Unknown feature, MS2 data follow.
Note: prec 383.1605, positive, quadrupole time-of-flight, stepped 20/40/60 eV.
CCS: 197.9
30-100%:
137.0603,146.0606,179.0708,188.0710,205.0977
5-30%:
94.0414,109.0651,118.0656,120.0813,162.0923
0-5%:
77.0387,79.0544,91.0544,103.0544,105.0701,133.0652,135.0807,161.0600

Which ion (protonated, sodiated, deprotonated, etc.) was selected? [M+H]+. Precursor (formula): C21H23N2O5+. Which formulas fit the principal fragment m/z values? 205.0977 C11H13N2O2+, 179.0708 C10H11O3+, 137.0603 C8H9O2+. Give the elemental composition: C21H22N2O5. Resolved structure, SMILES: COc1ccc(C(CC(=O)O)NC(=O)c2ccc3c(c2)CCN3C(C)=O)cc1.
